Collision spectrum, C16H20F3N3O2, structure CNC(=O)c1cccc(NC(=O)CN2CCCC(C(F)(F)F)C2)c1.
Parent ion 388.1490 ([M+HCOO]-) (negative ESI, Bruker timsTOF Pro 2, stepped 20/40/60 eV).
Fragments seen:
149.0732/0.224 152.0537/0.031 175.0507/0.121 [C9H7N2O2-] 189.0659/0.033 [C10H9N2O2-] 282.1240/0.065 [C16H16N3O2-] 302.1311/0.116 [C16H17FN3O2-] 322.1388/0.228 342.1430/1.000 [C16H19F3N3O2-]
CCS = 188.5
